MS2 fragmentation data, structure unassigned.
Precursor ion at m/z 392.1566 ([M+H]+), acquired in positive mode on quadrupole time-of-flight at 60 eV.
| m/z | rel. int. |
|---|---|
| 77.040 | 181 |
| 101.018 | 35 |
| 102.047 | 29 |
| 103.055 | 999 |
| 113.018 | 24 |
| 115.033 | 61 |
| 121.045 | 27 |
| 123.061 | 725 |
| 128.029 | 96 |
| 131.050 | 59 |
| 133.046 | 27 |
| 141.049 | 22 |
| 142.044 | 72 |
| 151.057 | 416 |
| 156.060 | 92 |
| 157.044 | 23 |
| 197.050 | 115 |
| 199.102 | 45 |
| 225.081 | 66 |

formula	C18H22FN5O2S
smiles	Cc1nsc(N2CCCN(C(=O)NC3CCOc4c(F)cccc43)CC2)n1
